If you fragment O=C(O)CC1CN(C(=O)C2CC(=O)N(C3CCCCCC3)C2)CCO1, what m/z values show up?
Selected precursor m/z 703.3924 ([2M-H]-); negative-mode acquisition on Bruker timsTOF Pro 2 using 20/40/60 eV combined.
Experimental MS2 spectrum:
strong (>30%): 351.192
medium (5-30%): 224.130
weak (<5%): 206.119
CCS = 261.0
